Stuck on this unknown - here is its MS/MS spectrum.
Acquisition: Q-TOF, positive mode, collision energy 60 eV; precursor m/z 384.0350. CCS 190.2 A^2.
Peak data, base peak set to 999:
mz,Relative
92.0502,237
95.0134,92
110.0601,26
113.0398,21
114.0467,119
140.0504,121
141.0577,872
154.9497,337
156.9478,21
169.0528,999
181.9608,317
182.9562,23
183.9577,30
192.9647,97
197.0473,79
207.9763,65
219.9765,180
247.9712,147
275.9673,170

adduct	[M+H]+
precursor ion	C18H15BrN3O2+
fragments	275.9673 C12H7BrNO2+; 247.9712 C11H7BrNO+; 219.9765 C10H7BrN+; 169.0528 C11H7NO+; 154.9497 C6H4Br+; 141.0577 C10H7N+; 140.0504 C10H6N+; 92.0502 C6H6N+
formula	C18H14BrN3O2
smiles	Cc1cccc(NC(=O)c2ccc(Oc3ccc(Br)cc3)nc2)n1
name	6-(4-bromophenoxy)-N-(6-methylpyridin-2-yl)pyridine-3-carboxamide
